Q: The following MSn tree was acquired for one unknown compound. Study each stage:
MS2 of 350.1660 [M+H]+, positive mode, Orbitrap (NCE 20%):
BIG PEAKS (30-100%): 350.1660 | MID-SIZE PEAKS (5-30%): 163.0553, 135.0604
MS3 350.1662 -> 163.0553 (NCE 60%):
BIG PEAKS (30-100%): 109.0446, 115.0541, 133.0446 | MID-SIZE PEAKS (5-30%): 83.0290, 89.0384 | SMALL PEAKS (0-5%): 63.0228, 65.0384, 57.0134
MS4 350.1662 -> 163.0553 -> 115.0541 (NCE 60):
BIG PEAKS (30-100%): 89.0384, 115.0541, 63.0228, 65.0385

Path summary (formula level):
C21H21FN3O+ -(C11H13N3)-> C10H8FO+ -(CHFO)-> C9H7+
Predicted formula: C21H20FN3O. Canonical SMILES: Cc1nc2ccccc2n1C1CN(C(=O)C2(c3ccc(F)cc3)CC2)C1.
